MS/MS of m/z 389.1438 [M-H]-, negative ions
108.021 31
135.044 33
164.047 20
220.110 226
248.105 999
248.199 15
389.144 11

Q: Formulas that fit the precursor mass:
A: C19H20F2N4O3 (+1.9 ppm), C19H29ClFO3P (-4.1 ppm), C25H18N4O (+7.7 ppm), C13H25F3N4O4S (-9.7 ppm), C13H27FN2O8S (+9.9 ppm); 124 CHNOPSFCl formulas within 10 ppm
Q: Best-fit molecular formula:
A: C19H20F2N4O3
Q: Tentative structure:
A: C1C(=O)N(c2ccc(F)cc2F)CC1C(=O)Nc1cnn(CC2CCCO2)c1
Q: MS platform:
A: Bruker timsTOF Pro 2
Q: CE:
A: stepped 20/40/60 eV
Q: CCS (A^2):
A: 199.6
